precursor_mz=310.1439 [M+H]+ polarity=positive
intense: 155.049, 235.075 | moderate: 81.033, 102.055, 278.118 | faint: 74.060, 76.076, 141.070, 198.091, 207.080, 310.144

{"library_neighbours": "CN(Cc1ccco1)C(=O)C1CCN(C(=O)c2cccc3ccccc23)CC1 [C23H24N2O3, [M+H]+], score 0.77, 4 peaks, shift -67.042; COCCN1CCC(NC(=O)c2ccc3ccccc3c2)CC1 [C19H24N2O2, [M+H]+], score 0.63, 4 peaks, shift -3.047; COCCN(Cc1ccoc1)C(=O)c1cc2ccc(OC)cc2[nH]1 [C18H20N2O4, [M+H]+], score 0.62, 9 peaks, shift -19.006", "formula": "C19H19NO3", "fragments": "235.075 C16H11O2+, 155.049 C11H7O+, 81.033 C5H5O+", "smiles": "COCCN(Cc1ccoc1)C(=O)c1cccc2ccccc12", "instrument": "Orbitrap ID-X", "collision_energy": "20% (normalized)"}
